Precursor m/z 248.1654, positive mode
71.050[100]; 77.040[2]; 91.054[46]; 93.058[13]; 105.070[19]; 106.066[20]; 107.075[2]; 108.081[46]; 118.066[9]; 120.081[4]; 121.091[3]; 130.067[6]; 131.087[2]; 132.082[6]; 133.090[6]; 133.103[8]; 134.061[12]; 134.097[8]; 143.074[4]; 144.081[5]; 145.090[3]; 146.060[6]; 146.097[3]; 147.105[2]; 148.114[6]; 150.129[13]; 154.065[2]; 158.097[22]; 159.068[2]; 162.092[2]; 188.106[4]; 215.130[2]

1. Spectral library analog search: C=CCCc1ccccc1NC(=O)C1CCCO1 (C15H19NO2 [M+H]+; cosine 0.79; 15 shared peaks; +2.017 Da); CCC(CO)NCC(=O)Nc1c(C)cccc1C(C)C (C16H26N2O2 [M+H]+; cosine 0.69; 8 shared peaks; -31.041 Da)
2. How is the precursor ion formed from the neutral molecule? [M+H]+
3. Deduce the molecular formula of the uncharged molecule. C15H21NO2
4. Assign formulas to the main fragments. 158.097 C11H12N+; 108.081 C7H10N+; 106.066 C7H8N+; 91.054 C7H7+; 71.050 C4H7O+
5. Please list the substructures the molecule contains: amide; benzene ring
6. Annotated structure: Cc1cccc(C(C)C)c1NC(=O)C1CCCO1
7. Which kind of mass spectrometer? Bruker timsTOF Pro 2
8. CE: 40 eV
9. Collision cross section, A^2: 155.7
